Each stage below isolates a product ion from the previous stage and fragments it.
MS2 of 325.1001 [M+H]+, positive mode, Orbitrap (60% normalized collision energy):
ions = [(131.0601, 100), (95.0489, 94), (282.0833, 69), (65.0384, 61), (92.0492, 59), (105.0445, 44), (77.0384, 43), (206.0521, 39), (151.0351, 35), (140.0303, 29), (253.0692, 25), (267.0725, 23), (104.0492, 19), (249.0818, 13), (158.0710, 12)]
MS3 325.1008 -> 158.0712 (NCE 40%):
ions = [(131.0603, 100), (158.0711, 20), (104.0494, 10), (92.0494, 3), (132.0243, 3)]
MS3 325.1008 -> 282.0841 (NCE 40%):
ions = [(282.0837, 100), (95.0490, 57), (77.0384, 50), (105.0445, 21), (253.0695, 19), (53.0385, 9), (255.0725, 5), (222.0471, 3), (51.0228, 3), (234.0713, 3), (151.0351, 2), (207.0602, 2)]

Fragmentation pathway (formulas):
C16H11F2N6+ -(HN3)-> C16H10F2N3+
Formula: C16H10F2N6
Smiles: Fc1cc(F)cc(-c2[nH]ncc2-c2nnnn2-c2ccccc2)c1
